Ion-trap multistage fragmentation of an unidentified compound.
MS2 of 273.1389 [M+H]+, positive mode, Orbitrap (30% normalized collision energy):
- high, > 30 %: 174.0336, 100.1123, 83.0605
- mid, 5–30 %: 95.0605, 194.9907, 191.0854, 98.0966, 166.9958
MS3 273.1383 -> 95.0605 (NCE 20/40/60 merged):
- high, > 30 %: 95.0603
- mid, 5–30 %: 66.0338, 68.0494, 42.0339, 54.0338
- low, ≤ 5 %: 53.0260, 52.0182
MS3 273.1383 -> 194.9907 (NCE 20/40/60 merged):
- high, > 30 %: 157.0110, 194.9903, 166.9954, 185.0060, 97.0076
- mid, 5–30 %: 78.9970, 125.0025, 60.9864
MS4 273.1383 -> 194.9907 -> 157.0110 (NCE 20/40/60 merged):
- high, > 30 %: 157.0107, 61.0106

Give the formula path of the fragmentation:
C11H21N4O2S+ -(C6H14N2O2S)-> C5H7N2+
{"formula": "C11H20N4O2S", "smiles": "Cc1[nH]ncc1CNS(=O)(=O)N1CCCCC1C"}
